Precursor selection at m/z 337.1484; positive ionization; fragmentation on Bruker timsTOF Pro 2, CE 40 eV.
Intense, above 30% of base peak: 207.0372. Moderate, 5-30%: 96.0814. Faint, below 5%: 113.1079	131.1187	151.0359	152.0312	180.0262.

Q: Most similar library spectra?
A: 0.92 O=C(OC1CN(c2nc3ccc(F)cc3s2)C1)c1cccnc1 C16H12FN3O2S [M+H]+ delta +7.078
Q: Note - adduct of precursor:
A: [M+H]+
Q: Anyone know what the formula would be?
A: C16H18F2N4O2
Q: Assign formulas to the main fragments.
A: 207.0372 C10H5F2N2O+, 96.0814 C6H10N+
Q: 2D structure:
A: NCC1(O)CCN(C(=O)c2c[nH]nc2-c2c(F)cccc2F)CC1
